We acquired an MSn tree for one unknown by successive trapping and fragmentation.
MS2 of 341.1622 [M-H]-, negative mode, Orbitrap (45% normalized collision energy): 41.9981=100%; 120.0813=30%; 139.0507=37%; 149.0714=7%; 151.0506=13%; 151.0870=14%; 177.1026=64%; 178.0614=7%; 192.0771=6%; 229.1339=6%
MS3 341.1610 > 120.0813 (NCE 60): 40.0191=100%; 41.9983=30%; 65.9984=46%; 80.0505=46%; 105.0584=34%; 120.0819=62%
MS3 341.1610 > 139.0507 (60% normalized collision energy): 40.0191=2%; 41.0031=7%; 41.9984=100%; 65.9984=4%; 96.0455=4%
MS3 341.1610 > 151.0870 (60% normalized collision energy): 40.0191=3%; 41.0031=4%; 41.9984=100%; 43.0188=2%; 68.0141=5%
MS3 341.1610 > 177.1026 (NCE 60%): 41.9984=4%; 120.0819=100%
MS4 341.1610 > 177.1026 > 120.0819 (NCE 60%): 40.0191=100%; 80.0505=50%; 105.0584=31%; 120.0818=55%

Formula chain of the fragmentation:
C18H21N4O3- -(C10H11N3O3)-> C8H10N-
C18H21N4O3- -(C12H14N2O)-> C6H7N2O2-
C18H21N4O3- -(C10H10N2O2)-> C8H11N2O-
C18H21N4O3- -(C8H8N2O2)-> C10H13N2O- -(C2H3NO)-> C8H10N-
Formula: C18H22N4O3
Smiles: Cc1cc(C)cc(NC(=O)CN2CCC(c3cc(=O)[nH]c(=O)[nH]3)C2)c1
